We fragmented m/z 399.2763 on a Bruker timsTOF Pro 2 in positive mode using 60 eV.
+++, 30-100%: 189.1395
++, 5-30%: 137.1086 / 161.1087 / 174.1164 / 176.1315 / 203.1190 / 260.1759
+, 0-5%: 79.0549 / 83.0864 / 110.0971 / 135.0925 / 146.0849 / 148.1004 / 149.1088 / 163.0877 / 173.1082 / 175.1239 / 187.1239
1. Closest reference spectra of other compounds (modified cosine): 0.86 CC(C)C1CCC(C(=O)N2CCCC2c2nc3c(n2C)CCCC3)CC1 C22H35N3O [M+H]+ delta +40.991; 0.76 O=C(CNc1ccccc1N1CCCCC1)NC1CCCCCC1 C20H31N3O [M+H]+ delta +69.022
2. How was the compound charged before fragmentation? [M+H]+
3. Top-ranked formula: C23H34N4O2
4. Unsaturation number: 9
5. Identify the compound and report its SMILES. n1(C)c(C2CCCN2C(=O)C2CN(C(=O)C3CCCCC3)C2)nc2c1CCCC2
